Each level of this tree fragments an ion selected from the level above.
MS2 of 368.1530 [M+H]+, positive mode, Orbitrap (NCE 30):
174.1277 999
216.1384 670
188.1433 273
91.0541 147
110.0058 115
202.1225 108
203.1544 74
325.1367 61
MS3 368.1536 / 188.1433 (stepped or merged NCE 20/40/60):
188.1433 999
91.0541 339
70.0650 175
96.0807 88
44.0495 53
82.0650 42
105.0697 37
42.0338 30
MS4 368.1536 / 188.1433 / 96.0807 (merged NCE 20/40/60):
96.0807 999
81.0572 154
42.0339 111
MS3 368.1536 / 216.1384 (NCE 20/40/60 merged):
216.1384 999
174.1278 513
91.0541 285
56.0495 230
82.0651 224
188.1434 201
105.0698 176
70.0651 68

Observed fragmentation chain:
C19H22N5OS+, minus C6H4N4OS gives C13H18N+, minus C7H8 gives C6H10N+
C19H22N5OS+, minus C5H4N4S gives C14H18NO+
formula: C19H21N5OS
smiles: C1CN(C(=O)Cn2nnnc2-c2ccsc2)CCC1Cc1ccccc1
